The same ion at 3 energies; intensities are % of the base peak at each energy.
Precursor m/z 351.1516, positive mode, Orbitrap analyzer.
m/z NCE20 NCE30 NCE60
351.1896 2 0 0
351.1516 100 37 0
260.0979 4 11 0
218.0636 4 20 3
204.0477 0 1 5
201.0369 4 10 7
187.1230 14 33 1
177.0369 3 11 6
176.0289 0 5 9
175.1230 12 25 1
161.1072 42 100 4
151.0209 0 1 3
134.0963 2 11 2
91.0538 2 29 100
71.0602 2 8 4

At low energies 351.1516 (C21H23N2OS+) dominates the spectrum; 91.0538 (C7H7+) does so at high energies.
Adduct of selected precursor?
[M+H]+
Neutral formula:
C21H22N2OS
Elucidated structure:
c1ccccc1CN1CCN(c2csc3ccc(C)cc3c2=O)CC1
Name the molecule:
3-(4-benzylpiperazin-1-yl)-6-methyl-4H-thiochromen-4-one
